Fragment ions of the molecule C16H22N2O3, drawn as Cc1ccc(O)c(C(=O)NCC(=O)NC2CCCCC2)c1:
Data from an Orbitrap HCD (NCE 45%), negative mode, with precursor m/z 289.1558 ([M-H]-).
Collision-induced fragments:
strong (>30%): 107.0497 164.0710 116.0501 155.1184 74.0242 232.1336
medium (5-30%): 289.1551 135.0445
